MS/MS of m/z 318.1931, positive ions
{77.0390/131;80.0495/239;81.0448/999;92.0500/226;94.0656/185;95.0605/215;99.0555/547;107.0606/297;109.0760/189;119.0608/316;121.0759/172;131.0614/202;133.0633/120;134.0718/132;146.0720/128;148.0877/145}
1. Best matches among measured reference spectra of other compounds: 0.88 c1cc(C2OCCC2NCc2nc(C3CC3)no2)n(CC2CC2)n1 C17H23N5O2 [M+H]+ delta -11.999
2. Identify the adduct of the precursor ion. [M+H]+
3. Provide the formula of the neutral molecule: C16H23N5O2
4. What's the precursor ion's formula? C16H24N5O2+
5. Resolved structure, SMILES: CCc1nnc(CNC2CCOC2c2ccnn2CC2CC2)o1
6. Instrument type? Bruker timsTOF Pro 2
7. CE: 60 eV
8. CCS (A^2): 172.6
